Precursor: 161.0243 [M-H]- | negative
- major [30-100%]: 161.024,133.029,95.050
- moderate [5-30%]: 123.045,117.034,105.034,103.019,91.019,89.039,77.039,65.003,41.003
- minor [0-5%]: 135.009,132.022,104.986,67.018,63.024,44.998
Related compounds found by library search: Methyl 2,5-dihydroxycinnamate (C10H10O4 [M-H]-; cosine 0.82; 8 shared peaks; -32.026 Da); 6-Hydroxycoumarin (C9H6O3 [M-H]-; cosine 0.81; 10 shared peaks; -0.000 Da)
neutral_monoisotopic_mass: 162.0317
Candidate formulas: C7H8F2S (+0.6 ppm), C9H6O3 (-0.7 ppm), C4H7ClN4O (+4.6 ppm)
Which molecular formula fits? C9H6O3
Mass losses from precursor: CO (carbon monoxide) to 133.029
Class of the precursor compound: 1-benzopyrans
Anyone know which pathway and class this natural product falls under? Polyketides / Chromanes / Chromones
Identify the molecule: 7-Hydroxy-4-benzopyrone
2D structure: O=c1ccoc2cc(O)ccc12
Instrument: Orbitrap ID-X
Which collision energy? NCE 45%
